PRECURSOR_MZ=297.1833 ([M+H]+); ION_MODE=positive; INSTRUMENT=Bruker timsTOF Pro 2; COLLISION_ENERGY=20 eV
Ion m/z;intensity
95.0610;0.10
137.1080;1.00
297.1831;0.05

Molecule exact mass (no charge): 296.1749. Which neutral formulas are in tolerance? C13H29FN2S2 (+1.4 ppm), C15H25ClN4 (-2.5 ppm), C16H20N6 (+3.6 ppm); 22 CHNOPSFCl formulas within 10 ppm. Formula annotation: C16H20N6. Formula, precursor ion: C16H21N6+. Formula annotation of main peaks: 137.1080 C8H13N2+, 95.0610 C5H7N2+. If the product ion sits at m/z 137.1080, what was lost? C8H8N4. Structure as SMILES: Cc1nn(C(C)C)cc1CNc1nncn1-c1ccccc1.
